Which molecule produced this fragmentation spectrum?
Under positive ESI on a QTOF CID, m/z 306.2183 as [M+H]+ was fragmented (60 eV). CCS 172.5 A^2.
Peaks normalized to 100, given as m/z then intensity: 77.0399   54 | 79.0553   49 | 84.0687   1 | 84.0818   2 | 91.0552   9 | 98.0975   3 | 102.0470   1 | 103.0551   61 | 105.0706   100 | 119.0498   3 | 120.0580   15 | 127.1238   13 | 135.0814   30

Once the [M+H]+ adduct is accounted for, M = 306.2183 - 1.0073 = 305.2110 Da.
Considering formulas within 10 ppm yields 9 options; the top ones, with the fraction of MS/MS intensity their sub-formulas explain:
C10H27N9S 0.0 ppm, 20%
C14H28FN3O3 -1.5 ppm, 26%
C17H27N3O2 +2.3 ppm, 100%
C10H24FN9O +7.3 ppm, 41%
C12H25F2N7 -9.6 ppm, 30%
Going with C17H27N3O2 here - most fragments fit it, +2.3 ppm off, RDBE 6.
Diagnostic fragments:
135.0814 C9H11O+, loss of C8H17N3O
127.1238 C7H15N2+, loss of C10H13NO2
120.0580 C6H6N3+, loss of C11H22O2
105.0706 C8H9+, loss of C9H19N3O2
103.0551 C8H7+, loss of C9H21N3O2
79.0553 C6H7+, loss of C11H21N3O2
77.0399 C6H5+, loss of C11H23N3O2; phenyl
Fragment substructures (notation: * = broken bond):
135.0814 *C(C)c1ccccc1OC
127.1238 *C(CC)N1CCN(*)CC1
105.0706 *c1ccccc1C(*)C
103.0551 *c1ccccc1C(*)C
Result: 2-{4-[1-(2-methoxyphenyl)ethyl]piperazin-1-yl}butanamide | C17H27N3O2 | CCC(C(N)=O)N1CCN(C(C)c2ccccc2OC)CC1
